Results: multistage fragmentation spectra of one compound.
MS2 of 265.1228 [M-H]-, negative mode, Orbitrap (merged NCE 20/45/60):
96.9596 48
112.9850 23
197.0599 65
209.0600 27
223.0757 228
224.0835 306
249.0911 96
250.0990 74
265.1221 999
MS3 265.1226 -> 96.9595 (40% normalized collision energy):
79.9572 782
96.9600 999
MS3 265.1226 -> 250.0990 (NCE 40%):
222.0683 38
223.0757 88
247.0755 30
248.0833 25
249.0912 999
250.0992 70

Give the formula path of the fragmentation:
C18H17O2- -(CH3)-> C17H14O2-
Q: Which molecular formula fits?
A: C18H18O2
Q: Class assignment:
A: Benzenoids > Benzene and substituted derivatives > Biphenyls and derivatives
Q: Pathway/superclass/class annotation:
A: Shikimates and Phenylpropanoids; Lignans
Q: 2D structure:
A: C=CCc1ccc(O)c(-c2ccc(O)c(CC=C)c2)c1
Q: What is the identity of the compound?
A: Honokiol
